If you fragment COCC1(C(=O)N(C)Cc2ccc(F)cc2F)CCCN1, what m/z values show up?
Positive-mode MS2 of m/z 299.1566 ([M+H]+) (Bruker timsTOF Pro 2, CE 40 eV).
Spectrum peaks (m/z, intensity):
82.0656;295 85.0654;56 114.0919;999 127.0357;65
Ion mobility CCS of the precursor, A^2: 166.2
